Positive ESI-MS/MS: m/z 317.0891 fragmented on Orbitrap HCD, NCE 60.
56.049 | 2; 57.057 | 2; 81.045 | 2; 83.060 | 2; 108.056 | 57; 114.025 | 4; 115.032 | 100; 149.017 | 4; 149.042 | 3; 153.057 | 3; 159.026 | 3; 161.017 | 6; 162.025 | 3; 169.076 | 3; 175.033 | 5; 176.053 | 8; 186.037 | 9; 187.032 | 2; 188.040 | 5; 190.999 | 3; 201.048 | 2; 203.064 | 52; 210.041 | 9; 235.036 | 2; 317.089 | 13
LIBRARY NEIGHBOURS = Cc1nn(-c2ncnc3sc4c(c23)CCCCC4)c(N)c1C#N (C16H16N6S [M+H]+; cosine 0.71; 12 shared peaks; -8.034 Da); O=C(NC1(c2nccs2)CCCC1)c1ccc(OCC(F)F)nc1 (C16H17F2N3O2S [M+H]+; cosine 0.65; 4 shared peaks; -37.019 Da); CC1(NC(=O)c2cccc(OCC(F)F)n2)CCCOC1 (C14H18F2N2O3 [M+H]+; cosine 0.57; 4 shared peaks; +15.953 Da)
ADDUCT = [M+H]+
NEUTRAL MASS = 316.0816
FORMULA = C15H16N4S2
PRECURSOR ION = C15H17N4S2+
SMILES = Cn1ccnc1Sc1ncnc2sc3c(c12)CCCCC3
